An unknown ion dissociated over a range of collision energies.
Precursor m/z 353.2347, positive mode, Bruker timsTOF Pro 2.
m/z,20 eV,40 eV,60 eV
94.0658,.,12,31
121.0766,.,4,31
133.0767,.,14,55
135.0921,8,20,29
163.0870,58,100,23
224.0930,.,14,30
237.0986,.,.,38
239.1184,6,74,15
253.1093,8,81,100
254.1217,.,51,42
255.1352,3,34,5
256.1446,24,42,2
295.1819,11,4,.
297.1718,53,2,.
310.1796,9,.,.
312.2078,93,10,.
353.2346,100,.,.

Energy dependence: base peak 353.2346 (C21H29N4O+) at low CE -> 253.1093 (C14H13N4O+) at high CE.
State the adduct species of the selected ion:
[M+H]+
Fragmentation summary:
297.1718 C17H21N4O+; 256.1446 C15H18N3O+; 255.1352 C15H17N3O+; 253.1093 C14H13N4O+; 239.1184 C15H15N2O+; 224.0930 C14H12N2O+; 163.0870 C9H11N2O+; 135.0921 C8H11N2+
Molecular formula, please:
C21H28N4O
Top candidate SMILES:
Cc1ncc(C(=O)N2CCN(C(C)(C)C)c3ccccc32)c(C(C)C)n1
